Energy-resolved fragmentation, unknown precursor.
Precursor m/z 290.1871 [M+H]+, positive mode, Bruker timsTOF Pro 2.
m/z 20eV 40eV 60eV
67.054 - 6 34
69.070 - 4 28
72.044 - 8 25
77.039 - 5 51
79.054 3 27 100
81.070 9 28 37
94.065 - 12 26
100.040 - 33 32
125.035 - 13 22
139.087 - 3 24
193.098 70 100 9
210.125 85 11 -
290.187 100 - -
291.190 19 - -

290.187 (C16H24N3O2+) rules the low-energy spectrum, and 79.054 (C6H7+) rules the high-energy one.
Question: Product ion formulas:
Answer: 210.125 C10H16N3O2+; 193.098 C10H13N2O2+; 139.087 C7H11N2O+; 125.035 C5H5N2O2+; 94.065 C6H8N+; 81.070 C6H9+; 79.054 C6H7+; 77.039 C6H5+
Question: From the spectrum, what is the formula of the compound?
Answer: C16H23N3O2
Question: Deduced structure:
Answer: O=C(CCc1nnc(C2CCCC2)o1)N1CCC12CCC2
